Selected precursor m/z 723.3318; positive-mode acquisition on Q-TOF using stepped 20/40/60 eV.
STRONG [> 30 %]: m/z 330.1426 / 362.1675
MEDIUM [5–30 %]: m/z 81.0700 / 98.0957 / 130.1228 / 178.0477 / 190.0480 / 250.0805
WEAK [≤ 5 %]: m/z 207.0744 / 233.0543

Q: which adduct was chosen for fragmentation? [2M+H]+
Formula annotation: C16H22F3N3O3
MS2 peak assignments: 330.1426 C15H19F3N3O2+; 178.0477 C7H7F3NO+; 130.1228 C7H16NO+
2D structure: COC1CCC(NC(=O)NCc2ccc(OCC(F)(F)F)nc2)CC1
Which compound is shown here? 3-(4-methoxycyclohexyl)-1-{[6-(2,2,2-trifluoroethoxy)pyridin-3-yl]methyl}urea
